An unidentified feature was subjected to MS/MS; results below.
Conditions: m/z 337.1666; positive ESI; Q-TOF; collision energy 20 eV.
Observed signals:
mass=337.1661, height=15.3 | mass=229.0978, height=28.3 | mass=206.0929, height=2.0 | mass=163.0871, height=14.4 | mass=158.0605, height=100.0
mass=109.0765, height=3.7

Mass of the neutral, [M+H]+ basis: 337.1666 - 1.0073 = 336.1593 Da
44 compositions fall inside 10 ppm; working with C19H20N4O2 (+2.1 ppm; RDBE 12).
The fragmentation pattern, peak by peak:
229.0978 C13H13N2O2+, loss of C6H8N2
163.0871 C9H11N2O+, loss of C10H10N2O
158.0605 C10H8NO+, loss of C9H13N3O
109.0765 C6H9N2+, loss of C13H12N2O2
Substructures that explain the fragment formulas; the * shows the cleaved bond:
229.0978 *C(=O)CCNC(=O)c1cn(C)c2ccccc12
163.0871 *CCC(=O)Nc1ccc(C)cn1
158.0605 *C(=O)c1cn(C)c2ccccc12
109.0765 *Nc1ccc(C)cn1
Formula C19H20N4O2 - structure Cc1ccc(NC(=O)CCNC(=O)c2cn(C)c3ccccc23)nc1.
